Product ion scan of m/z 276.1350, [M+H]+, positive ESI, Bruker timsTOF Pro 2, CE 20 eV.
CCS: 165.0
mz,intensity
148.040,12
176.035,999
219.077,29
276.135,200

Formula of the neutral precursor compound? C14H17N3O3
Q: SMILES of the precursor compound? CC1CN(C(=O)c2cccc3c2OCC(=O)N3)CCN1
